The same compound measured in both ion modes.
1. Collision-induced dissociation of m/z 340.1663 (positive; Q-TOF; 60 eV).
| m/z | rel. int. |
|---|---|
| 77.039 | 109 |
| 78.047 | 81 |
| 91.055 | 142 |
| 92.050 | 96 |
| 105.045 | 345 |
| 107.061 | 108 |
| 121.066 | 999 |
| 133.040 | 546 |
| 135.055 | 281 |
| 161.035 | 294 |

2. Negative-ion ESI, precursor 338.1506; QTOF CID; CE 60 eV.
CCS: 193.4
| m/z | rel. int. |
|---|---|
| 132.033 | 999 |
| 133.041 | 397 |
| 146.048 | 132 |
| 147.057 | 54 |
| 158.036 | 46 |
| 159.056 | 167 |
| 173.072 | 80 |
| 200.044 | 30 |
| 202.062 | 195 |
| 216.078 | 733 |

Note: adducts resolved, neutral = 339.1590 from 340.1663 as [M+H]+; 339.1579 from 338.1506 as [M-H]-.
formula: C19H21N3O3
fragments: from the [M-H]- precursor, 216.078 C11H10N3O2-, 202.062 C10H8N3O2-, 158.036 C8H4N3O-, 133.041 C7H5N2O-, 132.033 C7H4N2O-
smiles: c1(CCC(C)NC(=O)c2ccc3[nH]c(=O)[nH]c3c2)ccc(OC)cc1
